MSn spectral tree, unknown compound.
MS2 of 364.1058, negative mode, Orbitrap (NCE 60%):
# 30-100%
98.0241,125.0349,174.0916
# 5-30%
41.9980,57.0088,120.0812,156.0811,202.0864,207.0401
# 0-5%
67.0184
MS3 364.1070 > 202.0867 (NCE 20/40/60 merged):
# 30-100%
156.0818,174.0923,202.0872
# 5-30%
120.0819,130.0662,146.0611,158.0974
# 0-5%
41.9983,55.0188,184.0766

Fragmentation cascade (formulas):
C17H19ClN3O4- -(C5H7ClN2O2)-> C12H12NO2-
Adduct	[M+Cl]-
Formula	C17H19N3O4
Smiles	Cc1ccc(NC(=O)CCC(=O)NNC(=O)c2ccco2)c(C)c1
